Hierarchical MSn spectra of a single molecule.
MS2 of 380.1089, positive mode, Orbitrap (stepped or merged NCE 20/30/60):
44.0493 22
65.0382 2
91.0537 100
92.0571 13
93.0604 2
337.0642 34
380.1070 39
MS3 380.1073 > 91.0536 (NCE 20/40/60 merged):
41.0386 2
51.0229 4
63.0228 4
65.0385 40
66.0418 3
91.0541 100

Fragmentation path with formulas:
C17H22N3O3S2+ -(C10H15N3O3S2)-> C7H7+
ADDUCT: [M+H-H2O]+
FORMULA: C17H23N3O4S2
SMILES: CCS(=O)(=O)c1nnc(NC(=O)C(C)Oc2cc(C)ccc2C(C)C)s1
